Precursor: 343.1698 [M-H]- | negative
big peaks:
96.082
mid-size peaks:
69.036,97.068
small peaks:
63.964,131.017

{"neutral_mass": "344.1770", "candidate_formulas": "C16H28N2O4S (+0.3 ppm), C16H25F5O2 (-1.1 ppm), C18H30Cl2N2 (-4.4 ppm), C18H29ClO4 (+4.8 ppm), C12H21F5N6 (+6.7 ppm); 49 CHNOPSFCl formulas within 10 ppm", "formula": "C16H28N2O4S", "groups": "sulfone; urea", "smiles": "O=C(NCC1CCS(=O)(=O)CC1)N1CCOCC(C2CCC2)C1", "name": "6-cyclobutyl-N-[(1,1-dioxo-1lambda6-thian-4-yl)methyl]-1,4-oxazepane-4-carboxamide", "instrument": "Bruker timsTOF Pro 2", "collision_energy": "60 eV", "ccs": "183.3"}
